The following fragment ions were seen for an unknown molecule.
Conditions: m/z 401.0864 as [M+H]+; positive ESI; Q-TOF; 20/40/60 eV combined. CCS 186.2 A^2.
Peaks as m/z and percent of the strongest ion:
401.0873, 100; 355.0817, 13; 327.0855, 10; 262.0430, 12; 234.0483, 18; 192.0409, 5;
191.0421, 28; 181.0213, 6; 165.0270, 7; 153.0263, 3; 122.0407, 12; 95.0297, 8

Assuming [M+H]+, subtracting the adduct gives 401.0864 - 1.0073 = 400.0791 Da for the neutral.
Accurate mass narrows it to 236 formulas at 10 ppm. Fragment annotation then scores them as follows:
C14H9FN10O4 -0.3 ppm, 100%
C21H15ClF2N2O2 +0.3 ppm, 100%
C16H12F4N4O4 -0.9 ppm, 100%
C14H17FN6O3S2 +0.9 ppm, 100%
C19H11F3N4O3 +2.0 ppm, 100%
C19H11F3N4O3 or C14H9FN10O4? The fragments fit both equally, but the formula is C19H11F3N4O3 (+2.0 ppm, RDBE 15).
My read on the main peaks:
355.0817 C18H10F3N4O+, loss of formic acid (or H2O + CO) (CH2O2)
327.0855 C17H10F3N4+, loss of C2H2O3
95.0297 C6H4F+, loss of C13H8F2N4O3
Compound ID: 3-[9,10-difluoro-3-(4-fluorophenyl)-2-oxo-2H-[1,2,4]triazino[2,3-c]quinazolin-6-yl]propanoic acid; molecular formula C19H11F3N4O3; SMILES O=C(O)CCc1nc2cc(F)c(F)cc2c2nc(=O)c(-c3ccc(F)cc3)nn12
